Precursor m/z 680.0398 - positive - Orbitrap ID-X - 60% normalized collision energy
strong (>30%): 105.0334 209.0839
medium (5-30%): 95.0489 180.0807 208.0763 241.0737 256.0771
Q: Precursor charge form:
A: [M+NH4]+
Q: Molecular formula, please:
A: C25H14BrF11N2O2
Q: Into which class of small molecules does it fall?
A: Anilides
Q: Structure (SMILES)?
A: CN(C(=O)c1ccccc1)c1cccc(C(=O)Nc2c(Br)cc(C(F)(C(F)(F)F)C(F)(F)F)cc2C(F)(F)F)c1F
Q: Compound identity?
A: broflanilide
